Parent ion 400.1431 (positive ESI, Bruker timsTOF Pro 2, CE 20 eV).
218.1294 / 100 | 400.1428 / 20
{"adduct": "[M+H]+", "neutral_mass": "399.1350", "candidate_formulas": "C21H22ClN3O3 (+2.1 ppm), C13H25F4NO6S (+4.9 ppm), C15H22F4N3O3P (+5.8 ppm), C13H19FN9O3P (+6.4 ppm); 133 CHNOPSFCl formulas within 10 ppm", "formula": "C21H22ClN3O3", "fragments": "218.1294 C12H16N3O+", "groups": "amide, methoxy, benzene ring, pyrimidine, aryl chloride", "smiles": "COc1ccc(Cl)cc1CC(=O)N(Cc1nc2ccccc2c(=O)[nH]1)C(C)C"}
